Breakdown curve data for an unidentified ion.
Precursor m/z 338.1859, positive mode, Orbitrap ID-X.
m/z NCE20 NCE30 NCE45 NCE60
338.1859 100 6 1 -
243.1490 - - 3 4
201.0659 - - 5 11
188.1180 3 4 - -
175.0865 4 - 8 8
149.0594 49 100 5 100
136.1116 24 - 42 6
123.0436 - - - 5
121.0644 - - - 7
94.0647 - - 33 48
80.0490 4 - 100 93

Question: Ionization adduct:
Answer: [M+H]+
Question: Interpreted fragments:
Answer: 201.0659 C11H9N2O2+; 136.1116 C9H14N+; 94.0647 C6H8N+; 80.0490 C5H6N+
Question: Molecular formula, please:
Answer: C20H23N3O2
Question: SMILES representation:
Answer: Cc1cc(=O)[nH]c2cc(NC(=O)C(CC(C)C)n3cccc3)ccc12
